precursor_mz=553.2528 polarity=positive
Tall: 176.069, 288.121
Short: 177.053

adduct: [2M+Na]+
neutral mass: 265.1314
formula: C14H19NO4
smiles: CCc1cc(C)c(C(=O)NC(C)(C(=O)O)C2CC2)o1
instrument: Bruker timsTOF Pro 2
collision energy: stepped 20/40/60 eV
ccs: 238.7
